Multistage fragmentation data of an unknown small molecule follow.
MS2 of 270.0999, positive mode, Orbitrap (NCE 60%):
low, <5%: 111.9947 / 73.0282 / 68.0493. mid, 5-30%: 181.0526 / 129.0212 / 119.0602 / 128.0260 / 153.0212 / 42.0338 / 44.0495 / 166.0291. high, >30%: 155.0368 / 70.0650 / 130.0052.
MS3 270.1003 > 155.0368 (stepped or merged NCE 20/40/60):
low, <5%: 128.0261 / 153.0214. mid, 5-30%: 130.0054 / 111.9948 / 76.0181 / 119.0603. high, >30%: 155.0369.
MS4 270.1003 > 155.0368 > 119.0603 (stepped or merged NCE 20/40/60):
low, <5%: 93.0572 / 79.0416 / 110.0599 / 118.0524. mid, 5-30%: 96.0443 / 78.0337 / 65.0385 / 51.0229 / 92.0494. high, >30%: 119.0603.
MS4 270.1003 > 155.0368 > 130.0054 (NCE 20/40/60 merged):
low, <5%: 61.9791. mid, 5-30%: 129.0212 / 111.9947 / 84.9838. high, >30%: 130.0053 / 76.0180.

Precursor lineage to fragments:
C12H17ClN3O2+ -(C5H9NO2)-> C7H8ClN2+ -(ClH)-> C7H7N2+
Fragmented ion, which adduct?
[M+H]+
Neutral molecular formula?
C12H16ClN3O2
What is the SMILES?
CC(C(=O)O)N1CCN(c2ccc(Cl)cn2)CC1
